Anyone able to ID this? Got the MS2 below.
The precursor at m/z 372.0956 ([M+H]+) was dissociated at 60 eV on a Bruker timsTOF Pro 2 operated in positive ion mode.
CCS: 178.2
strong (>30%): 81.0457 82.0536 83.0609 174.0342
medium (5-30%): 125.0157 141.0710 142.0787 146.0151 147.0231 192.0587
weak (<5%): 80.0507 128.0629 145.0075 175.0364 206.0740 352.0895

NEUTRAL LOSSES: FH (hydrogen fluoride) to 352.0895
FORMULA: C16H19ClFN3O2S
SMILES: Cn1cnc(S(=O)(=O)N2CCC(F)(Cc3ccc(Cl)cc3)CC2)c1
